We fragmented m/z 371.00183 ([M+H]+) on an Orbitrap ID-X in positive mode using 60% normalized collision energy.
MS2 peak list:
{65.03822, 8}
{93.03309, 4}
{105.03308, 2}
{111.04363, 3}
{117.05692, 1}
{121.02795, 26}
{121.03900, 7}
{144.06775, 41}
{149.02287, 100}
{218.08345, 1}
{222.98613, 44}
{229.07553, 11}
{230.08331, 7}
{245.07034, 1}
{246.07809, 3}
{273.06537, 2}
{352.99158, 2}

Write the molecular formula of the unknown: C17H11BrN2O3. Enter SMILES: O=C(O)c1ccccc1C(=O)Nc1ccc(Br)c2cccnc12.
